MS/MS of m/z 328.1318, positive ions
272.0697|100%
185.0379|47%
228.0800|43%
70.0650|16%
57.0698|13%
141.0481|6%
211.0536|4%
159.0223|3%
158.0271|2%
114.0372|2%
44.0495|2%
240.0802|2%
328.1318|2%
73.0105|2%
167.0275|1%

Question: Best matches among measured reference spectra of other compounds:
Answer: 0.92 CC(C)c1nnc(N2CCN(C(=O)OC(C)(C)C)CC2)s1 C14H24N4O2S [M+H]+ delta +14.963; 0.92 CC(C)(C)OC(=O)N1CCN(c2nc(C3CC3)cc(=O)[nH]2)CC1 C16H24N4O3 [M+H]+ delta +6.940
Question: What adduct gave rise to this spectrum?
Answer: [M+H]+
Question: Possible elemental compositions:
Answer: C9H19ClF5N5 (-1.2 ppm), C15H22FN3S2 (+1.9 ppm), C14H21N3O4S (-2.3 ppm), C12H15F2N7O2 (-3.1 ppm); 24 CHNOPSFCl formulas within 5 ppm
Question: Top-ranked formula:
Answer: C14H21N3O4S
Question: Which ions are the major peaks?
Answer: 272.0697 C10H14N3O4S+, 228.0800 C9H14N3O2S+, 211.0536 C9H11N2O2S+, 185.0379 C7H9N2O2S+, 159.0223 C5H7N2O2S+, 141.0481 C6H9N2S+, 70.0650 C4H8N+, 57.0698 C4H9+
Question: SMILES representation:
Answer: Cc1nc(N2CCN(C(=O)OC(C)(C)C)CC2)sc1C(=O)O
Question: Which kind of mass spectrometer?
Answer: Orbitrap ID-X
Question: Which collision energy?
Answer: NCE 15/20/60 merged
